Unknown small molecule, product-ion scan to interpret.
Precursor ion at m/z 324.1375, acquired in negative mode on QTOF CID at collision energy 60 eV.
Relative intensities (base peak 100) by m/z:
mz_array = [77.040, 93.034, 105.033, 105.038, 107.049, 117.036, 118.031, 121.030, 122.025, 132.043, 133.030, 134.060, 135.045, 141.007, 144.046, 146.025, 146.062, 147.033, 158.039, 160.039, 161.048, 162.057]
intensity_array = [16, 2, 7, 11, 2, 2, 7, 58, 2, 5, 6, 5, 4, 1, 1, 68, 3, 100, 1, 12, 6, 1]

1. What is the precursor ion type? [M-H]-
2. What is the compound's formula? C17H24ClNO3
3. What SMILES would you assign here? CC(O)(CNC(=O)Cc1ccc(O)cc1Cl)C1CCCCC1
4. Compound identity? 2-(2-chloro-4-hydroxyphenyl)-N-(2-cyclohexyl-2-hydroxypropyl)acetamide
